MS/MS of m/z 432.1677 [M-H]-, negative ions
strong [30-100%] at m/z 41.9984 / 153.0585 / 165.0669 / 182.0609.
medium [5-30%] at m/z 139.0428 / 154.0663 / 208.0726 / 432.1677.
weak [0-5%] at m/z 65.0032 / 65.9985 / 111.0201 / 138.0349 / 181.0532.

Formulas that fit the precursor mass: C23H23N5O4 (-0.1 ppm), C18H24ClN9O2 (+1.9 ppm), C13H32N5O7PS (-2.4 ppm), C22H27NO8 (+3.0 ppm); 76 CHNOPSFCl formulas within 5 ppm
Molecular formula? C23H23N5O4
Annotate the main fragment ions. 208.0726 C9H10N3O3-; 165.0669 C8H9N2O2-; 65.0032 C4HO-; 41.9984 CNO-
What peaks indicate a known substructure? 41.9984 = cyanate
Candidate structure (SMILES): C1(CNC(=O)c2cc(-c3ccc(C)cc3)nc3onc(C)c23)CCCC12NC(=O)NC2=O
MS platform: Orbitrap ID-X, MSn scans merged into one pseudo-MS2
CE: stepped or merged NCE 20/40/45/60
